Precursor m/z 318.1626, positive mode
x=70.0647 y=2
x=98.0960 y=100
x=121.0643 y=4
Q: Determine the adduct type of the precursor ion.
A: [M+H]+
Q: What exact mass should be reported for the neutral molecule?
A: 317.1562
Q: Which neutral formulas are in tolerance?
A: C14H21F2N3O3 (+0.7 ppm), C15H25FNO3P (-0.9 ppm), C17H23N3OS (-2.7 ppm), C8H22F2N7O2P (+4.0 ppm); 15 CHNOPSFCl formulas within 5 ppm
Q: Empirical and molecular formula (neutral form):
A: C17H23N3OS
Q: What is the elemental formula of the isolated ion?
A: C17H24N3OS+
Q: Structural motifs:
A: amide, tertiary amine, nitrile, piperidine, thiophene
Q: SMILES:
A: N#Cc1c(NC(=O)CN2CCCCC2)sc2c1CCCCC2
Q: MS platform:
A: Orbitrap ID-X
Q: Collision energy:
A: NCE 45%
